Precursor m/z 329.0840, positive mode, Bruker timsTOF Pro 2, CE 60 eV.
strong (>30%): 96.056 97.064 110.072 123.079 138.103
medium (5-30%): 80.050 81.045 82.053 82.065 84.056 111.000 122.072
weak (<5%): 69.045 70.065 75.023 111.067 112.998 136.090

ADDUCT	[M+H]+
NEUTRAL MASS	328.0761
CANDIDATE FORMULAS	C11H11ClF2N8 (+1.2 ppm), C13H17ClN4O2S (+2.0 ppm), C15H14F2O6 (+2.7 ppm), C12H22Cl2N2O2S (-3.6 ppm), C9H15F3N6S2 (+4.7 ppm); 88 CHNOPSFCl formulas within 10 ppm
FORMULA	C13H17ClN4O2S
SMILES	Cc1nnc(C(NS(=O)(=O)c2ccc(Cl)cc2)C(C)C)[nH]1
